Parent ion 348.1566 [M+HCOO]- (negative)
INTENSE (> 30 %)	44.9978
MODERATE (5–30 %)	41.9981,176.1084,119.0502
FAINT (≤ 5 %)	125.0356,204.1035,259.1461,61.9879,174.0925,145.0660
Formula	C16H21N3O3
Smiles	NC(=O)NC1(C(=O)N2CCC(c3ccc(O)cc3)CC2)CC1
Instrument	Orbitrap ID-X
Collision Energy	NCE 60%
